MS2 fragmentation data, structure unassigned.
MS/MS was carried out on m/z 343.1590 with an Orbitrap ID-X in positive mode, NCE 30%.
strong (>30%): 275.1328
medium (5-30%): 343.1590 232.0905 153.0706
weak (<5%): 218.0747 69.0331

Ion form [M+H]+; neutral M computed as 343.1590 - 1.0073 = 342.1517.
Exam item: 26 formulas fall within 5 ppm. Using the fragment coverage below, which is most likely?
C18H22N4OS +0.9 ppm, 100%
C17H24ClFN2O2 +2.0 ppm, 100%
C15H20F2N4O3 +4.0 ppm, 100%
Tie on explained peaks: C18H22N4OS vs C15H20F2N4O3. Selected C18H22N4OS at +0.9 ppm, RDBE 10.
What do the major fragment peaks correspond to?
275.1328 C14H19N4S+, loss of C4H4O
232.0905 C12H14N3S+, loss of C6H9NO
69.0331 C4H5O+, loss of C14H18N4S
Which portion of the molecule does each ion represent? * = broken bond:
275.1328 *N1CCCN(c2nnc(Cc3ccccc3)s2)CC1
69.0331 *C(=O)C1CC1
What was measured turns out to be O=C(C1CC1)N1CCCN(c2nnc(Cc3ccccc3)s2)CC1, i.e. C18H22N4OS.
